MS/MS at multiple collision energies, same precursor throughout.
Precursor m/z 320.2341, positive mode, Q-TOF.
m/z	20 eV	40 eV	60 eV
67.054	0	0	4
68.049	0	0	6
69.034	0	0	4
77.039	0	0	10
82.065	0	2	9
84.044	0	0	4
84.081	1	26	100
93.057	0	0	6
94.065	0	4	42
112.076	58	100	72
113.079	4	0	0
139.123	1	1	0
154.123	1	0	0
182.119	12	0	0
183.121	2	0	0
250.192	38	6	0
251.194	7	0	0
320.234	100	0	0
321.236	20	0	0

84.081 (C5H10N+) becomes the base peak at high energy, while 320.234 (C18H30N3O2+) holds that role at low energy.
1. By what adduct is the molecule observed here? [M+H]+
2. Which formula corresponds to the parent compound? C18H29N3O2
3. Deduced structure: CC(C)C(=O)N1CCC(C(=O)N(CCC#N)CC2CCC2)CC1
